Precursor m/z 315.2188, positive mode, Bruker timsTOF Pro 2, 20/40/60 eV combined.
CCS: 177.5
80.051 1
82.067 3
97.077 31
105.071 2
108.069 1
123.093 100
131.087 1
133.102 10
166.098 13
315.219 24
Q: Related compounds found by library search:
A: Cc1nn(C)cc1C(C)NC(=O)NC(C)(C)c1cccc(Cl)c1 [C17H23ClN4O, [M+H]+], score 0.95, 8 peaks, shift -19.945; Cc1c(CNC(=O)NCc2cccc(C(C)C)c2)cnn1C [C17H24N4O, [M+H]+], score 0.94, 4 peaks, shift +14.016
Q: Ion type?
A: [M+H]+
Q: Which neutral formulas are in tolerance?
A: C18H26N4O (+2.7 ppm), C13H26F4N4 (+6.9 ppm), C15H30N4OS (-8.0 ppm); 13 CHNOPSFCl formulas within 10 ppm
Q: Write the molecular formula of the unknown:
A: C18H26N4O
Q: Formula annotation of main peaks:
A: 166.098 C8H12N3O+, 133.102 C10H13+, 123.093 C7H11N2+, 97.077 C5H9N2+
Q: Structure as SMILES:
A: Cc1ccc(C)c(C(C)NC(=O)NC(C)c2cn(C)nc2C)c1
Q: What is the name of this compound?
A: 3-[1-(1,3-dimethyl-1H-pyrazol-4-yl)ethyl]-1-[1-(2,5-dimethylphenyl)ethyl]urea
